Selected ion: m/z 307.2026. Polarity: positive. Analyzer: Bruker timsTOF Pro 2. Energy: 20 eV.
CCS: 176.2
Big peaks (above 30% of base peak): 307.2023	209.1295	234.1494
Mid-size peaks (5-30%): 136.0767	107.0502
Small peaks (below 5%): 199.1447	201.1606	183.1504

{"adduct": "[M+H]+", "candidate_formulas": "C14H27FN2O4 (-0.5 ppm), C17H26N2O3 (+3.2 ppm), C17H26F4 (-5.7 ppm), C10H23FN8O2 (+8.2 ppm); 15 CHNOPSFCl formulas within 10 ppm", "formula": "C17H26N2O3", "groups": "amide; phenol; alcohol; tertiary amine; benzene ring", "smiles": "CN(C)C(=O)CN(Cc1cccc(O)c1)C1CCC(O)CC1"}
